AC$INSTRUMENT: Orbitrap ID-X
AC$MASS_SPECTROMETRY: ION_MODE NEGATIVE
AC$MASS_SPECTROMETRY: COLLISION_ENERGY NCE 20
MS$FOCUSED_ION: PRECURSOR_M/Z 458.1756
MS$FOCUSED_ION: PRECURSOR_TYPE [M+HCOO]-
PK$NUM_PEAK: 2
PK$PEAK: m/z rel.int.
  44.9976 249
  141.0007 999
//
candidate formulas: C22H27N3O3S (+0.2 ppm), C21H29ClFNO4 (+1.2 ppm), C20H29FNO5P (+1.6 ppm), C16H30Cl2FN5O2 (+3.2 ppm), C27H24FNO2 (-4.1 ppm); 58 CHNOPSFCl formulas within 5 ppm
formula: C22H27N3O3S
groups: aniline nitrogen, sulfonamide, urea, benzene ring
smiles: O=C(Nc1ccc2c(c1)CCCN2S(=O)(=O)c1ccccc1)NC1CCCCC1
